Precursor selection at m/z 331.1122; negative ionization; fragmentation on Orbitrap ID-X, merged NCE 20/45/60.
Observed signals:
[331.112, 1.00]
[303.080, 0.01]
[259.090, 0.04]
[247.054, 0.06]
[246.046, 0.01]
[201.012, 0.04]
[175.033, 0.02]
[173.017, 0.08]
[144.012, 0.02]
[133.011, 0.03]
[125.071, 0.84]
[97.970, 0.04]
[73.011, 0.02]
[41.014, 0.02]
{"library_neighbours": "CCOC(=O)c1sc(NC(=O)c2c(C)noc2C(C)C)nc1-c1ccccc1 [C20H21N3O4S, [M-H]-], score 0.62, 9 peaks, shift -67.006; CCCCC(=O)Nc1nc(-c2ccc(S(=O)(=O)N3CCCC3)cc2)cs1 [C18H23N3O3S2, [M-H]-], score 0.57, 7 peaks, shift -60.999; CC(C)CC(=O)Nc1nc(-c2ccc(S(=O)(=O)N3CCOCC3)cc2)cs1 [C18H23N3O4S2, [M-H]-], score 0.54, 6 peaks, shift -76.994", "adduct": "[M-H]-", "formula": "C17H20N2O3S", "smiles": "CCCCC(=O)Nc1nc(-c2ccccc2)c(C(=O)OCC)s1"}
